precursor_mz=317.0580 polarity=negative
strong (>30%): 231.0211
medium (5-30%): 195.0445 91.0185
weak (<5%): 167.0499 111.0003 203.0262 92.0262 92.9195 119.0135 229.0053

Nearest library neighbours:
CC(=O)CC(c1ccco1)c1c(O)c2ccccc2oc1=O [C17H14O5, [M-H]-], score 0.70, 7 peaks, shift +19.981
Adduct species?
[M-H]-
Molecular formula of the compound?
C17H15ClO4
Give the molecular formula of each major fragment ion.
231.0211 C13H8ClO2-, 195.0445 C13H7O2-, 91.0185 C6H3O-
What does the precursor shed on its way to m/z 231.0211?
C4H6O2
Give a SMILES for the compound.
CC(C)(Oc1ccc(C(=O)c2ccc(Cl)cc2)cc1)C(=O)O
Record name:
Fenofibric acid
Instrument:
Orbitrap ID-X
Energy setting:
NCE 60
